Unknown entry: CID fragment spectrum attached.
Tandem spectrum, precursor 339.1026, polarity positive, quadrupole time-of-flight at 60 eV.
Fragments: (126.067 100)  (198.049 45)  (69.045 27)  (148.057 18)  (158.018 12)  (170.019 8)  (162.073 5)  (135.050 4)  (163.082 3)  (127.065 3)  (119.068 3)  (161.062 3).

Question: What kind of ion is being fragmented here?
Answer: [M+H]+
Question: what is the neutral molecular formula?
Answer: C15H16ClFN4O2
Question: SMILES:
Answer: Cc1nn(CC(=O)N2CCCc3c(F)ccc(Cl)c32)c(=O)n1C
